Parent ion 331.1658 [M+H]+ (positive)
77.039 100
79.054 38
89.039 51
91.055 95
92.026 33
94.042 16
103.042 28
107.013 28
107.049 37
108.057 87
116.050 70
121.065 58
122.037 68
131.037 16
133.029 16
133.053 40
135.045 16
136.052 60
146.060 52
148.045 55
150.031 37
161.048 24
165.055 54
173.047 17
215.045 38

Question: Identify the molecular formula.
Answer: C18H22N2O4
Question: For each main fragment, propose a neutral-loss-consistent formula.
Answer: 108.057 C7H8O+, 91.055 C7H7+, 77.039 C6H5+
Question: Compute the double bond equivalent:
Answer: 9
Question: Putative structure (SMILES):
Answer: COc1ccc(OC)c(-c2cc(C(=O)N(C)C3CCCC3)no2)c1
Question: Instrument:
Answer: Bruker timsTOF Pro 2
Question: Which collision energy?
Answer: 60 eV
Question: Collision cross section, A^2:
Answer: 181.1
